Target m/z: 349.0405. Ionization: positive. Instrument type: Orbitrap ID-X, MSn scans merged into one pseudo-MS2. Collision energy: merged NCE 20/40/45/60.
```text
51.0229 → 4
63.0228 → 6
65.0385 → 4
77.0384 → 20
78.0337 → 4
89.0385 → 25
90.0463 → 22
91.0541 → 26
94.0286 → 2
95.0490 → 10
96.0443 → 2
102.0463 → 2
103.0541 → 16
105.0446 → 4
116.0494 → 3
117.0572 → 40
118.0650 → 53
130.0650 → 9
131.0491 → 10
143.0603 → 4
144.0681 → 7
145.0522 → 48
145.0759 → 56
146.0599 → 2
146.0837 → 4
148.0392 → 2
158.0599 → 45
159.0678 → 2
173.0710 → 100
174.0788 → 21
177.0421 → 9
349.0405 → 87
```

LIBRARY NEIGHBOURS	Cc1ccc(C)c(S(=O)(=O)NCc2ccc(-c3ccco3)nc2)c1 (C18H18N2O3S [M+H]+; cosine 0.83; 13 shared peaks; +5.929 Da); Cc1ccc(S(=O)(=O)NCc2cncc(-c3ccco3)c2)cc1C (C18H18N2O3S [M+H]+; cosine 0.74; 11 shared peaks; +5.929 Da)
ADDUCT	[M+H]+
FORMULA	C16H13ClN2O3S
PRECURSOR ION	C16H14ClN2O3S+
DIAGNOSTIC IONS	77.0384 = phenyl
GROUPS	sulfonamide, benzene ring, pyridine, furan, aryl chloride
SMILES	n1cc(CNS(=O)(=O)c2ccccc2Cl)ccc1-c1ccoc1
